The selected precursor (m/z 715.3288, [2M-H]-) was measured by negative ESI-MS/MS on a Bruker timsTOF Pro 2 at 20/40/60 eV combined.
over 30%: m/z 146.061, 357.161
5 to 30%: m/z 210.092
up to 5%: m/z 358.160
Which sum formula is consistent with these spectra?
C23H22N2O2
Inferred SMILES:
Cc1cccc(-c2cccc(C(=O)NC3CCCc4[nH]c(=O)ccc43)c2)c1
